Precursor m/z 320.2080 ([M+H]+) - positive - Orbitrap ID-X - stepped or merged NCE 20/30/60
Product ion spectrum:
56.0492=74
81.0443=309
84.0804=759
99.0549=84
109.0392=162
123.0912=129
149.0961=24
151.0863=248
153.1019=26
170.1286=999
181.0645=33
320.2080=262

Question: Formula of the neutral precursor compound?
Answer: C16H25N5O2
Question: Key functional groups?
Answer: amide; urea; piperidine; pyrazole
Question: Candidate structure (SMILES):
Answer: CC(C)n1ccc(CC(=O)N2CCCC(N3CCNC3=O)C2)n1
